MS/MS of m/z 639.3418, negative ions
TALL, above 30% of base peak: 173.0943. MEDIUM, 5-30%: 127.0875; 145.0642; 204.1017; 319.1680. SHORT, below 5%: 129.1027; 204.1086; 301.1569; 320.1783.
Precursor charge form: [2M-H]-. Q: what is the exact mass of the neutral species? 320.1736. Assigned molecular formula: C17H24N2O4. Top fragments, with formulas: 204.1017 C12H14NO2-, 173.0943 C7H13N2O3-, 145.0642 C10H9O-. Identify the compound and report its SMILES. Cc1ccc(C)c(CC(=O)N2CC(O)C(N(C)CC(=O)O)C2)c1. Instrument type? Bruker timsTOF Pro 2. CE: 60 eV. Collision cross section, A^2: 254.0.
